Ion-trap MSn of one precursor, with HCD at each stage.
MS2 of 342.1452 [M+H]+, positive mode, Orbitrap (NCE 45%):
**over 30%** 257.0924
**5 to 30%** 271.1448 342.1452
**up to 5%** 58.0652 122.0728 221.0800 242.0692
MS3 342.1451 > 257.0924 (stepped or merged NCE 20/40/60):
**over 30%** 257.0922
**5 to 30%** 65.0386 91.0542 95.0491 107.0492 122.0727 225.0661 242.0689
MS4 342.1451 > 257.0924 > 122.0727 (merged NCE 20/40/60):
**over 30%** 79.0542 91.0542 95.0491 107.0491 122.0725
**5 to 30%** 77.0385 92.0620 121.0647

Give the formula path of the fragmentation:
C18H20N3O4+ -(C4H7NO)-> C14H13N2O3+ -(C6H3N2O2)-> C8H10O+
Identify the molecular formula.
C18H19N3O4
Predicted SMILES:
CCC1NC(=O)N(c2ccc(Oc3ccc(C)c(OC)c3)nc2)C1=O
Which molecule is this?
AUT1
